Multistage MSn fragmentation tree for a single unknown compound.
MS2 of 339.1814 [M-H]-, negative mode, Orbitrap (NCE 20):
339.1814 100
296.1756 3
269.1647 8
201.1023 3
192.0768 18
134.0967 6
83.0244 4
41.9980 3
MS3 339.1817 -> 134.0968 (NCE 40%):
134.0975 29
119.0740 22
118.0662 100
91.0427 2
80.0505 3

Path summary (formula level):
C19H23N4O2- -(C10H11N3O2)-> C9H12N-
Q: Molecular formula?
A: C19H24N4O2
Q: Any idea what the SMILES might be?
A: CC(C)c1cccc(NC(=O)C2CCCN(c3cn[nH]c(=O)c3)C2)c1
Q: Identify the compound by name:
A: 1-(6-OXO-1,6-DIHYDROPYRIDAZIN-4-YL)-N-[3-(PROPAN-2-YL)PHENYL]PIPERIDINE-3-CARBOXAMIDE
